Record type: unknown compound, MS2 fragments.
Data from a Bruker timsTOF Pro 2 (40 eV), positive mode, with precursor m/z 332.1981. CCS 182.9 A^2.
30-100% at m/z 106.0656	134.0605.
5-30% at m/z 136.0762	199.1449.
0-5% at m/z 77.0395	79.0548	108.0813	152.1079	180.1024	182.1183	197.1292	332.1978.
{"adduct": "[M+H]+", "formula": "C18H25N3O3", "smiles": "Cc1ccc(C(=O)N2CCC(C3OCCC3C(N)=O)CC2)c(C)n1"}
